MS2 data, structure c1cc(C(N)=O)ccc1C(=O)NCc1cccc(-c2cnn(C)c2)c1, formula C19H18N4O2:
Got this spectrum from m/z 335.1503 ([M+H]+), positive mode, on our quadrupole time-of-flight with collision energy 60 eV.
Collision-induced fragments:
(232.0990, 29%), (231.0913, 50%), (206.0908, 24%), (205.0840, 28%), (204.0823, 46%), (171.0926, 100%), (157.0757, 23%), (155.0615, 88%), (148.0403, 30%), (144.0820, 67%), (143.0731, 47%), (130.0657, 96%), (129.0576, 33%), (128.0623, 26%), (115.0547, 44%), (105.0336, 41%), (104.0257, 43%), (103.0548, 86%), (103.0182, 65%), (77.0389, 79%)
Ion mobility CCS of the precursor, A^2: 173.9
